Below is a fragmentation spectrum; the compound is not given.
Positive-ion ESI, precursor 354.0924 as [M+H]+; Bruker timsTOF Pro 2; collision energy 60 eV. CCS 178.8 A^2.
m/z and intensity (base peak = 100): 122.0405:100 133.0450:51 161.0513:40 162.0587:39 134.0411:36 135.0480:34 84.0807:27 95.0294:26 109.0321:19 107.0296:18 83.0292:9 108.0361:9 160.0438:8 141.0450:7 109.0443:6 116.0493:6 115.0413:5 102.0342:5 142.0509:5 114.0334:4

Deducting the [M+H]+ adduct from the precursor gives 354.0924 - 1.0073 = 353.0851 Da.
There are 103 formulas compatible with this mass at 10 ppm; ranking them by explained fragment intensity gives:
C13H10F3N7O2 +0.9 ppm, 100%
C15H16FN3O4S +1.6 ppm, 100%
C16H12FN7S -2.2 ppm, 100%
In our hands C15H16FN3O4S and C13H10F3N7O2 covered the product ions equally; we went with C15H16FN3O4S (+1.6 ppm, RDBE 9).
Key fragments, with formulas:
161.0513 C9H6FN2+, loss of C6H11NO4S
141.0450 C9H5N2+, loss of C6H12FNO4S
109.0443 C7H6F+, loss of C8H11N3O4S; fluorobenzyl
95.0294 C6H4F+, loss of C9H13N3O4S
84.0807 C5H10N+, loss of C10H7FN2O4S; tetrahydropyridinium (piperidine type)
Here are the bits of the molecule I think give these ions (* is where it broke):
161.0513 *c1cnn(-c2ccccc2F)c1
141.0450 *c1cnn(-c2ccccc2*)c1
95.0294 *c1ccccc1F
84.0807 *C1CCCCN1*
The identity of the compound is O=C(O)C1CCCCN1S(=O)(=O)c1cnn(-c2ccccc2F)c1, formula C15H16FN3O4S.
